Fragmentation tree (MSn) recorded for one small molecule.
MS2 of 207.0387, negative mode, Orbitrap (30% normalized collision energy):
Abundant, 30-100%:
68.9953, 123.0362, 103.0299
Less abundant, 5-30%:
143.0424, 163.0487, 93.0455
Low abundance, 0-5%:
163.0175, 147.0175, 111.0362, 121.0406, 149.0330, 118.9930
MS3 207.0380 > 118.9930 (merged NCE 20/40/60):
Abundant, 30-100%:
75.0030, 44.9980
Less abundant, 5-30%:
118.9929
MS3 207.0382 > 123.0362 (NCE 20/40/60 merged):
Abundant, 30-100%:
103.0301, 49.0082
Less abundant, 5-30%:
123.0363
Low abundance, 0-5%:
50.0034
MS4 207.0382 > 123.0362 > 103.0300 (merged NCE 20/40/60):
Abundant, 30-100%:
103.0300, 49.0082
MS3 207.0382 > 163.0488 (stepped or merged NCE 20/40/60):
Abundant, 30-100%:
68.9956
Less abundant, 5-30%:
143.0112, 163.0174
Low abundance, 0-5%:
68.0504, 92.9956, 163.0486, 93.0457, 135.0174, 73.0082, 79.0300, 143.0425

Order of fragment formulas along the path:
C7H6F3N2O2- -(CH2F2O2)-> C6H4FN2- -(FH)-> C6H3N2-
C7H6F3N2O2- -(CO2)-> C6H6F3N2-
Precursor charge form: [M-H]-. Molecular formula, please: C7H7F3N2O2. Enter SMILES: Cc1cn(CC(=O)O)nc1C(F)(F)F.
